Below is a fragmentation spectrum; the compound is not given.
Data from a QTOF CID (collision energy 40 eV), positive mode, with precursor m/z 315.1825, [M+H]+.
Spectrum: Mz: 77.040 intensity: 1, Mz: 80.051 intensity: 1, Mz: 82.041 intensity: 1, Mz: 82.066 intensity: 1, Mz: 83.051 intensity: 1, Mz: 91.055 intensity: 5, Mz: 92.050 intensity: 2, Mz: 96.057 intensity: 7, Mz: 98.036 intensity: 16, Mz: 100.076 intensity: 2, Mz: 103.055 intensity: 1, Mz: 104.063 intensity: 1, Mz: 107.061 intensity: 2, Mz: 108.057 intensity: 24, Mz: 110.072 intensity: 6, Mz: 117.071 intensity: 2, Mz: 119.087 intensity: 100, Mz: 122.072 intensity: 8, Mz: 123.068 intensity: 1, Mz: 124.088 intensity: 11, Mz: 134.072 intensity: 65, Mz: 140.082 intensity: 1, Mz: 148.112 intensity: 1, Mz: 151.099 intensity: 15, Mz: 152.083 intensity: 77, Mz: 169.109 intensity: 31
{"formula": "C17H22N4O2", "smiles": "Cc1ccc(CC(=O)NCC2CCC(c3ncn[nH]3)O2)cc1C"}
